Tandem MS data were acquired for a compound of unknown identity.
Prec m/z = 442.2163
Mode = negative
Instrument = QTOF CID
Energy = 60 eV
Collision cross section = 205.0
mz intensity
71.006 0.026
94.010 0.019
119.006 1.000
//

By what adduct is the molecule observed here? [M+HCOO]-
Molecule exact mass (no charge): 397.2177
Give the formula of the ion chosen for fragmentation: C21H30F2N3O5-
Fragment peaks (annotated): 119.006 C3HF2N2O-
Q: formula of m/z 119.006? C3HF2N2O-
The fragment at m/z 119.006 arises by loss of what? C18H29NO4
Empirical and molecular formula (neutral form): C20H29F2N3O3
Ring/double-bond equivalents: 7
Present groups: amide
Connectivity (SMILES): CC(C)(C)OC1CC(CC(=O)NC2(c3noc(C(F)F)n3)CCC2)C12CCC2
Record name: 2-[3-(tert-butoxy)spiro[3.3]heptan-1-yl]-N-{1-[5-(difluoromethyl)-1,2,4-oxadiazol-3-yl]cyclobutyl}acetamide
